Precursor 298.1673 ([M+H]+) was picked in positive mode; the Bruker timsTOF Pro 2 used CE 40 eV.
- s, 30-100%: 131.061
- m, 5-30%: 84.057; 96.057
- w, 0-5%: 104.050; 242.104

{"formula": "C16H19N5O", "smiles": "CC(C)(C)n1cc(NC(=O)CNc2ccc(C#N)cc2)cn1", "name": "N-(1-tert-butyl-1H-pyrazol-4-yl)-2-[(4-cyanophenyl)amino]acetamide"}
